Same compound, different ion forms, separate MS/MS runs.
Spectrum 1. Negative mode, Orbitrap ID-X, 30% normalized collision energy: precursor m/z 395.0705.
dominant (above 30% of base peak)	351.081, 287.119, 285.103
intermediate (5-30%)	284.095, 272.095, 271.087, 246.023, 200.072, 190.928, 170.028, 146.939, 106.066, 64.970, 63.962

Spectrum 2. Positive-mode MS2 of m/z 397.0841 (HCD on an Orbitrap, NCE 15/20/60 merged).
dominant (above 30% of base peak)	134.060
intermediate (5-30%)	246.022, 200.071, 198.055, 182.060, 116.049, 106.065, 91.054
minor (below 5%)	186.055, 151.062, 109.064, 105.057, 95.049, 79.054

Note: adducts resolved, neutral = 396.0778 from 395.0705 as [M-H]-, 396.0768 from 397.0841 as [M+H]+.
Question: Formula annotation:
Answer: C20H16N2O5S
Question: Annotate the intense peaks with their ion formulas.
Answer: from the [M-H]- precursor, 351.081 C19H15N2O3S-; 246.023 C12H8NO3S-; 170.028 C7H8NO2S-; 106.066 C7H8N-; 63.962 O2S-
Question: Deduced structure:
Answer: CN1C(=O)c2cccc3c(S(=O)(=O)N(C)c4ccccc4C(=O)O)ccc1c23
